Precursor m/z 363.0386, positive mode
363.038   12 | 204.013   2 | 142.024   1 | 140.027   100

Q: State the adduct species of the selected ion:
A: [M+H]+
Q: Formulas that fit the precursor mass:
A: C12H12F2N4O3S2 (-1.6 ppm), C14H10N4O6S (-2.2 ppm), C14H13ClF2N2O3S (+2.7 ppm), C12H15ClF3O5P (+4.3 ppm), C14H8ClFN6O3 (-4.8 ppm); 168 CHNOPSFCl formulas within 10 ppm
Q: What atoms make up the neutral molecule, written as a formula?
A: C14H13ClF2N2O3S
Q: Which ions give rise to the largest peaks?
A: 140.027 C7H7ClN+
Q: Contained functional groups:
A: sulfonamide, benzene ring, pyridine, aryl chloride
Q: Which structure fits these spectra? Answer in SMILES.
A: O(c1ccccc1S(=O)(=O)NC(C)c1ccc(Cl)cn1)C(F)F
Q: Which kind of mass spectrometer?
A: Bruker timsTOF Pro 2
Q: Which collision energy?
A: 20 eV
Q: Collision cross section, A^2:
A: 172.2
